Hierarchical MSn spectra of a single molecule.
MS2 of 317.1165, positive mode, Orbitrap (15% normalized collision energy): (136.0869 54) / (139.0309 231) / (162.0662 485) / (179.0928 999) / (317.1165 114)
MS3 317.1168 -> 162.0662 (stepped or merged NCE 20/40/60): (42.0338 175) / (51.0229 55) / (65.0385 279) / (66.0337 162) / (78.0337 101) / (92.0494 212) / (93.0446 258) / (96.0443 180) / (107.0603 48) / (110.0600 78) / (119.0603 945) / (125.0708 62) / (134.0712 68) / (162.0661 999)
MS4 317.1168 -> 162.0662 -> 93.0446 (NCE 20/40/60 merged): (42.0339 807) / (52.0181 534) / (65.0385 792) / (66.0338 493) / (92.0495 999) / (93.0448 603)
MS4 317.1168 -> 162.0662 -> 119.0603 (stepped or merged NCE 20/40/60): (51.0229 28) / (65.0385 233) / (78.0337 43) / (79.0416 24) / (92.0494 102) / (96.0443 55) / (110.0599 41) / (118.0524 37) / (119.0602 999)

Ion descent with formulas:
C16H18ClN4O+ -(C8H10ClN)-> C8H8N3O+ -(C3H3NO)-> C5H5N2+
C16H18ClN4O+ -(C8H10ClN)-> C8H8N3O+ -(CHNO)-> C7H7N2+
Q: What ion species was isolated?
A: [M+H]+
Q: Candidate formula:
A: C16H17ClN4O
Q: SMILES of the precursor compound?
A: CC(NC(=O)N1CCc2nccnc2C1)c1cccc(Cl)c1
